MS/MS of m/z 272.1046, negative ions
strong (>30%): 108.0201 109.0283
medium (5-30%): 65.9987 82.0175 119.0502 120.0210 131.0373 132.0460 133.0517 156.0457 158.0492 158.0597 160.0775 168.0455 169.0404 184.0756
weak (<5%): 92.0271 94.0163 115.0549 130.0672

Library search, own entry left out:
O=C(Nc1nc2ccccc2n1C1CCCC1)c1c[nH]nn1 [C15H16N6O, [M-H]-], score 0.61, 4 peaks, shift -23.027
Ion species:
[M-H]-
Formulas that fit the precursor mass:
C14H15N3O3 (+2.0 ppm), C11H16FN3O4 (-2.2 ppm), C14H15F4N (-8.0 ppm); 25 CHNOPSFCl formulas within 10 ppm
Give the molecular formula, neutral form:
C14H15N3O3
Ion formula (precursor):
C14H14N3O3-
double_bond_equivalents:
9
In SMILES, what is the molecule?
Oc1cc(NCc2ccc3c(c2)OCCCO3)ncn1
MS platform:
Bruker timsTOF Pro 2
Collision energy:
60 eV
CCS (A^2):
171.6
